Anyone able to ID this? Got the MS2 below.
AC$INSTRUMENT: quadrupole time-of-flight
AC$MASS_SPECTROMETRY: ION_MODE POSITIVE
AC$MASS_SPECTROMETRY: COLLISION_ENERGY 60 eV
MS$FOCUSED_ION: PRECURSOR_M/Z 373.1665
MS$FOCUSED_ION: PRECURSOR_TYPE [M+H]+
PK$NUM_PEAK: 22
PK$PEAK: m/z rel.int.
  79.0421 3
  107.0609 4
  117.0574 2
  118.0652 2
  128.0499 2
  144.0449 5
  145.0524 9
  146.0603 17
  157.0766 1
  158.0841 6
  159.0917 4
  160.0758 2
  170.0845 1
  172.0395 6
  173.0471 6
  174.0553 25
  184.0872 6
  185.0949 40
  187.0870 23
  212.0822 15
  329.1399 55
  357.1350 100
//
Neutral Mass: 372.1586
Precursor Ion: C22H21N4O2+
Fragments: 357.1350 C21H17N4O2+; 329.1399 C20H17N4O+; 212.0822 C12H10N3O+; 187.0870 C11H11N2O+; 174.0553 C10H8NO2+; 172.0395 C10H6NO2+; 158.0841 C10H10N2+; 146.0603 C9H8NO+
Formula: C22H20N4O2
Rdbe: 15
Groups: amide, lactam, aniline nitrogen, benzene ring, pyridine
Smiles: CC1(C)C(=O)Nc2ccc(C(=O)Nc3ccc(Nc4ccncc4)cc3)cc21
